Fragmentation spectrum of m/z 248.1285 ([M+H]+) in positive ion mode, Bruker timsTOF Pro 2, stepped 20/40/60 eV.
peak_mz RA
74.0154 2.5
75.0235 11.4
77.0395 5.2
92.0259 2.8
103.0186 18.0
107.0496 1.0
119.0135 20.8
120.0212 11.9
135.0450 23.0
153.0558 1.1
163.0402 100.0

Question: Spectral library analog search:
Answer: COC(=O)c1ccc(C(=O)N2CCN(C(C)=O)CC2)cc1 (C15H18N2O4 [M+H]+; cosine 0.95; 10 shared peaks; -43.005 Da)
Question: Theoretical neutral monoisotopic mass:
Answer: 247.1208
Question: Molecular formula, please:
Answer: C14H17NO3
Question: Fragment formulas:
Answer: 163.0402 C9H7O3+, 135.0450 C8H7O2+, 119.0135 C7H3O2+
Question: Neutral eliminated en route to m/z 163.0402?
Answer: C5H11N
Question: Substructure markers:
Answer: 77.0395 = phenyl
Question: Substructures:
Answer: ester; amide; methoxy; benzene ring
Question: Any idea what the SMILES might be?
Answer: CCN(C(=O)c1ccc(C(=O)OC)cc1)C1CC1
